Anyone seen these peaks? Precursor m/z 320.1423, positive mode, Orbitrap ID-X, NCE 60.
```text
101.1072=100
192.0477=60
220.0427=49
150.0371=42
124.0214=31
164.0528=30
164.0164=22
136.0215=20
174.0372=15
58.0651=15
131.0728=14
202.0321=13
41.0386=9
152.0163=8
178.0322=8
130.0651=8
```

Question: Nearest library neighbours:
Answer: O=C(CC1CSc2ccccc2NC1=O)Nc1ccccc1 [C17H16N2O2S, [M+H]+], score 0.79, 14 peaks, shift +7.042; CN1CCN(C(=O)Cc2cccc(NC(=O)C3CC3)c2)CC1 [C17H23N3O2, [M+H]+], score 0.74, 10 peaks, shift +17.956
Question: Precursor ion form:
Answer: [M+H]+
Question: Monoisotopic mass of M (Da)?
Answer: 319.1354
Question: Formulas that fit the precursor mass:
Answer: C16H21N3O2S (-1.3 ppm), C13H19F2N3O4 (+2.1 ppm), C8H23ClFN7OS (-2.2 ppm), C10H24Cl2FN5O (+2.6 ppm), C11H24F3N3S2 (-4.2 ppm); 23 CHNOPSFCl formulas within 5 ppm
Question: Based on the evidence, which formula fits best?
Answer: C16H21N3O2S
Question: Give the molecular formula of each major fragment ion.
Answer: 220.0427 C11H10NO2S+, 192.0477 C10H10NOS+, 150.0371 C8H8NS+, 124.0214 C6H6NS+, 101.1072 C5H13N2+
Question: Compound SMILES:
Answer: N1(C(=O)CC2CSc3ccccc3NC2=O)CCN(C)CC1
